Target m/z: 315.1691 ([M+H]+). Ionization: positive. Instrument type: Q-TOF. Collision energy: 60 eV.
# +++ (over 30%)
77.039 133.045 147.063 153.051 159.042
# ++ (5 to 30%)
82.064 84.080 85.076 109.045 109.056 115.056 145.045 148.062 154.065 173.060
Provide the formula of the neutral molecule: C16H21F3N2O
Known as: 1-(3-aminopiperidin-1-yl)-3-[2-(trifluoromethyl)phenyl]butan-1-one
SMILES: CC(CC(=O)N1CCCC(N)C1)c1ccccc1C(F)(F)F
